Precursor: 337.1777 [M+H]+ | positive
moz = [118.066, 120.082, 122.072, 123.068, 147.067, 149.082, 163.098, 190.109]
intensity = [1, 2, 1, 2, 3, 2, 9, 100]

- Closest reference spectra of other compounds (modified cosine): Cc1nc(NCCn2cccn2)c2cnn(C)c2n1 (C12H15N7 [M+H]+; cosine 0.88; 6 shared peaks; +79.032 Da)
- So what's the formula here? C18H20N6O
- Precursor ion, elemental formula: C18H21N6O+
- Label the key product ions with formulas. 190.109 C9H12N5+
- Suggested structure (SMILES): c1ccc2c(c1)CN(C(=O)C(C)Nc1nc(C)nc3c1cnn3C)C2
- Instrument: Bruker timsTOF Pro 2
- CE: 40 eV
- Collision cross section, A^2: 190.9
